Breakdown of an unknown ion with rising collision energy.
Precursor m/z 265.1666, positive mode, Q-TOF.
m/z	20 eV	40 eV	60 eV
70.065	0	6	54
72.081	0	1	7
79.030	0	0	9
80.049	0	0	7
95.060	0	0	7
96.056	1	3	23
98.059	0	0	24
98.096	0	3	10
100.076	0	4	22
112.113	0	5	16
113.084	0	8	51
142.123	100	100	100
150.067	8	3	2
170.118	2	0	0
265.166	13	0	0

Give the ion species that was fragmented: [M+H]+
Write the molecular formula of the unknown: C13H20N4O2
Give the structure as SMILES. CCC1CN(C(C)C(=O)Nc2ncccn2)CCO1
